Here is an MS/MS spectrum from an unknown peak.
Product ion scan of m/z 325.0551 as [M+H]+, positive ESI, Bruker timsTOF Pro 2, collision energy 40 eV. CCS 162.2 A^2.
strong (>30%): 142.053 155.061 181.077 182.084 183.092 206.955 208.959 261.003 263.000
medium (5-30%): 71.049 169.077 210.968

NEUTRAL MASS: 324.0473
PRECURSOR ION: C14H18BrN2O2+
FRAGMENTS: 183.092 C12H11N2+, 181.077 C12H9N2+, 142.053 C9H6N2+
FORMULA: C14H17BrN2O2
RDBE: 7
GROUPS: methoxy; aniline nitrogen; nitrile; benzene ring; pyrrolidine; aryl bromide
SMILES: N1(c2ccc(C#N)cc2Br)CC(OC)CC1COC
